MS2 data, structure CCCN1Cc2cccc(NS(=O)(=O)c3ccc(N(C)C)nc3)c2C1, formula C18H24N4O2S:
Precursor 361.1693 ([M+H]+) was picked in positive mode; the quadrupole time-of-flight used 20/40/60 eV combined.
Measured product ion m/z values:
106.066; 7
118.065; 8
119.073; 17
132.069; 7
133.077; 97
175.123; 8
176.131; 37
361.170; 100
